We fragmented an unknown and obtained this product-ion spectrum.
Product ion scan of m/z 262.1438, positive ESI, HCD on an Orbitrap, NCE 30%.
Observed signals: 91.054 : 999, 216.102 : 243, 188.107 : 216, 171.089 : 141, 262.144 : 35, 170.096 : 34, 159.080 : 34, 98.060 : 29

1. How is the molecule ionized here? [M+H]+
2. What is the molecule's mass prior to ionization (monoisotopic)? 261.1365
3. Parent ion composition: C15H20NO3+
4. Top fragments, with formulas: 216.102 C13H14NO2+, 188.107 C12H14NO+, 171.089 C8H13NO3+, 170.096 C12H12N+, 91.054 C7H7+
5. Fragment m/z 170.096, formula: C12H12N+
6. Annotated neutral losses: C2H6O (ethanol) to 216.102, C3H6O2 (C3H6O2 (methyl acetate or propionic acid)) to 188.107
7. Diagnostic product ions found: 91.054 = benzyl/tropylium
8. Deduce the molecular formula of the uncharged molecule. C15H19NO3
9. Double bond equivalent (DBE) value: 7
10. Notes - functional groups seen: ester, ketone, tertiary amine, benzene ring
11. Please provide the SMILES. CCOC(=O)C1CCN(Cc2ccccc2)CC1=O
